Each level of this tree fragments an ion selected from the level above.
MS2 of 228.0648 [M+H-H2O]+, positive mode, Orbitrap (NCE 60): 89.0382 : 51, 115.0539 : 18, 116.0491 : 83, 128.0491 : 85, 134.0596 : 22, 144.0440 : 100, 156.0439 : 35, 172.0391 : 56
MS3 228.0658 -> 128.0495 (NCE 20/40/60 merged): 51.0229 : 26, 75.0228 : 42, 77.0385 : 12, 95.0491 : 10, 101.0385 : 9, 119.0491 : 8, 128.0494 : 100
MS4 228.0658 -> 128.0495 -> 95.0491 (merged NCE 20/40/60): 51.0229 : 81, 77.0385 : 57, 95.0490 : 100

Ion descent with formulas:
C13H10NO3+ -(C4H4O3)-> C9H6N+
Which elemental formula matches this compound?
C13H11NO4
Which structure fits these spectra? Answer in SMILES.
O=C(O)c1c[nH]cc1-c1ccc2c(c1)OCCO2
